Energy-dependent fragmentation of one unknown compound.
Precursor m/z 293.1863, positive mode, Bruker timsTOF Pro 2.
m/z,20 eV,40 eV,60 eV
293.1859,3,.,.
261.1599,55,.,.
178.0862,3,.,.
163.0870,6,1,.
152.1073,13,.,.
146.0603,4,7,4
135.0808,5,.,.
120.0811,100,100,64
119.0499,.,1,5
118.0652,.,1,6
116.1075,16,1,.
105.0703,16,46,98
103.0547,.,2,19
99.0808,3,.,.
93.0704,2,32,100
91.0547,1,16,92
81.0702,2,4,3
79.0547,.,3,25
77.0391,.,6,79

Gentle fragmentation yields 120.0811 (C8H10N+) as the main ion, while stronger fragmentation makes 93.0704 (C7H9+) the main ion.
Q: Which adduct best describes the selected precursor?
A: [M+H]+
Q: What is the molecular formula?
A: C16H24N2O3
Q: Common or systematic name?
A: 3-{[2-(methoxymethyl)phenyl]methyl}-1-(2-methyloxan-4-yl)urea
Q: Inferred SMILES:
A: COCc1ccccc1CNC(=O)NC1CCOC(C)C1
